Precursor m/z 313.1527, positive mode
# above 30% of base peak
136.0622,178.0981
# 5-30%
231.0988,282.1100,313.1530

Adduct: [M+H]+
Formula: C14H16N8O
Fragments: 282.1100 C13H12N7O+, 231.0988 C10H11N6O+, 178.0981 C9H12N3O+, 136.0622 C5H6N5+
Neutral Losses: CH5N (methylamine) to 282.1100
Rdbe: 11
Name: (4R,5R)-1-methyl-5-(1-methyl-1H-pyrazol-5-yl)-4-({[1,2,4]triazolo[4,3-a]pyrazin-8-yl}amino)pyrrolidin-2-one
Smiles: CN1C(=O)CC(Nc2nccn3cnnc23)C1c1ccnn1C
Instrument: Bruker timsTOF Pro 2
Collision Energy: 20 eV
Ccs: 170.3
